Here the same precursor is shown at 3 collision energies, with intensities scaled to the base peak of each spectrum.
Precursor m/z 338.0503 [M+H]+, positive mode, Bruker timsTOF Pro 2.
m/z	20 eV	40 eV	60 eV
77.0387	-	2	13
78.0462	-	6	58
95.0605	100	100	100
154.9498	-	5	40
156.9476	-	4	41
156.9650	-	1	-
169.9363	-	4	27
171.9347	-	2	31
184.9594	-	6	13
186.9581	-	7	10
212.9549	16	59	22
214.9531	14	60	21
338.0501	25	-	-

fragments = 212.9549 C8H6BrO2+; 184.9594 C7H6BrO+; 154.9498 C6H4Br+; 95.0605 C5H7N2+; 78.0462 C6H6+; 77.0387 C6H5+
formula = C14H16BrN3O2
name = 3-bromo-4-methoxy-N-methyl-N-[(1-methyl-1H-imidazol-2-yl)methyl]benzamide
smiles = Brc1cc(C(=O)N(C)Cc2nccn2C)ccc1OC
